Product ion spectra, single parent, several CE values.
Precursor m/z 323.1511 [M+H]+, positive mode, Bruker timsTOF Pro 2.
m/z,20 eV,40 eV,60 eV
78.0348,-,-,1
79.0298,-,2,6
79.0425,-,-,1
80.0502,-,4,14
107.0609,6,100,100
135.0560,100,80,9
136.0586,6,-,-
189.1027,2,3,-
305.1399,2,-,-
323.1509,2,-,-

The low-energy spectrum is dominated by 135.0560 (C7H7N2O+), the high-energy spectrum by 107.0609 (C6H7N2+).
FORMULA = C18H18N4O2
NAME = N-[4-methyl-3-(4-methyl-1,3-oxazol-2-yl)phenyl]-3-(pyrimidin-4-yl)propanamide
SMILES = Cc1coc(-c2cc(NC(=O)CCc3ccncn3)ccc2C)n1
